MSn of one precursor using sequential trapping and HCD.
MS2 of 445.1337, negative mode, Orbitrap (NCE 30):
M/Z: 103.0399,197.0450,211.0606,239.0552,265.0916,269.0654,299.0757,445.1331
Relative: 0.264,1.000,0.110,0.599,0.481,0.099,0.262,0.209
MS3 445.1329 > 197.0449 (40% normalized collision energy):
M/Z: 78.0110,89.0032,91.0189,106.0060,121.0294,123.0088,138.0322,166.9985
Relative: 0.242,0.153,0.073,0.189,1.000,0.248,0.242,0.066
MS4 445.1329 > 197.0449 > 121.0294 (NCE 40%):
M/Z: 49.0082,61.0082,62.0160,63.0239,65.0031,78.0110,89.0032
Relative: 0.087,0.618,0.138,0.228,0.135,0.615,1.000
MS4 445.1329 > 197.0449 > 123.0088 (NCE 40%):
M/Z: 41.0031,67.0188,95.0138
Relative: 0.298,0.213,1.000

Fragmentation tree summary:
C19H25O12- -(C10H16O7)-> C9H9O5- -(C2H4O3)-> C7H5O2-
C19H25O12- -(C10H16O7)-> C9H9O5- -(C3H6O2)-> C6H3O3-
1. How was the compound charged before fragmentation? [M-H]-
2. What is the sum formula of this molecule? C19H26O12
3. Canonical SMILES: COc1cc(C(=O)OCC2OC(OC(C)(C)C(=O)O)C(O)C(O)C2O)cc(OC)c1O
